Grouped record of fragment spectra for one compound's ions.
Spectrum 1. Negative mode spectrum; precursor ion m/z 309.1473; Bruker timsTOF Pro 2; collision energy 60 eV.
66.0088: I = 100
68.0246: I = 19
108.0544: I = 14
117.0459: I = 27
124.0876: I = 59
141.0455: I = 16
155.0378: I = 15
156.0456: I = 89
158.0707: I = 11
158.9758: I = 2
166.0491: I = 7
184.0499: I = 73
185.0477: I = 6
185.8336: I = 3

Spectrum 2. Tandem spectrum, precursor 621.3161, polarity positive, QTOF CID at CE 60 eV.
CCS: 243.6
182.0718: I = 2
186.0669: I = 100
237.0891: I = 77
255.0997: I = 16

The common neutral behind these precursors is 310.1546 from 309.1473 as [M-H]-; 310.1544 from 621.3161 as [2M+H]+.
formula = C16H18N6O
fragments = from the [2M+H]+ precursor, 255.0997 C12H11N6O+; 237.0891 C12H9N6+; 186.0669 C10H8N3O+
smiles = CC(C)(C)n1cnc(C(=O)Nc2ccccc2-c2cc[nH]n2)n1
name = 1-tert-butyl-N-[2-(1H-pyrazol-3-yl)phenyl]-1H-1,2,4-triazole-3-carboxamide
